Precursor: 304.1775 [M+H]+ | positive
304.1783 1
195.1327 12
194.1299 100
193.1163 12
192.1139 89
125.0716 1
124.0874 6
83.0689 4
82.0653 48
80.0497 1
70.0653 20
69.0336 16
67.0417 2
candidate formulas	C10H24F3N5S (-0.8 ppm), C12H22FN5O3 (-1.5 ppm), C15H21N5O2 (+2.3 ppm), C12H25ClF3N3 (+4.3 ppm), C12H25N5O2S (-8.8 ppm); 14 CHNOPSFCl formulas within 10 ppm
formula	C15H21N5O2
precursor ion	C15H22N5O2+
fragments	194.1299 C10H16N3O+; 192.1139 C10H14N3O+; 124.0874 C6H10N3+; 82.0653 C5H8N+; 70.0653 C4H8N+
diagnostic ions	70.0653 = pyrrolinium (proline/pyrrolidine immonium)
name	5-cyclopropyl-3-(1-{[5-(propan-2-yl)-1,3,4-oxadiazol-2-yl]methyl}pyrrolidin-2-yl)-1,2,4-oxadiazole
smiles	CC(C)c1nnc(CN2CCCC2c2noc(C3CC3)n2)o1
instrument	Bruker timsTOF Pro 2
collision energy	20/40/60 eV combined
ccs	174.0
